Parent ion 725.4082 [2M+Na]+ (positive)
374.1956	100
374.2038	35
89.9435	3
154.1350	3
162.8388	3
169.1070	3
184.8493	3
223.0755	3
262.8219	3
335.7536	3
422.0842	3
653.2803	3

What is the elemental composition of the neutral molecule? C19H30ClN3O
Parent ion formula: C38H60Cl2N6NaO2+
Fragment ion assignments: 154.1350 C8H16N3+
Which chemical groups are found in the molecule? tertiary amine, urea, benzene ring, piperidine, aryl chloride
Connectivity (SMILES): CCC(NC(=O)NC1CCN(CC(C)C)CC1)c1ccc(Cl)cc1
Instrument: Bruker timsTOF Pro 2
Energy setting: 20 eV
